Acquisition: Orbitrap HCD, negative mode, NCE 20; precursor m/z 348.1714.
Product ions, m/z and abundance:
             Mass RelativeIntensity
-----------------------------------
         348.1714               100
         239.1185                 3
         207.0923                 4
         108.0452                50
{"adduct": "[M-H]-", "neutral_mass": "349.1790", "candidate_formulas": "C18H27ClF3N (+0.8 ppm), C21H23N3O2 (-1.0 ppm), C14H23N9S (-3.0 ppm), C15H29Cl2N5 (-3.8 ppm); 19 CHNOPSFCl formulas within 5 ppm", "formula": "C21H23N3O2", "fragments": "239.1185 C15H15N2O-; 207.0923 C14H11N2-; 108.0452 C6H6NO-", "smiles": "Cc1cc(OCC2CCN(C(=O)c3cc4ccccc4[nH]3)CC2)ccn1"}
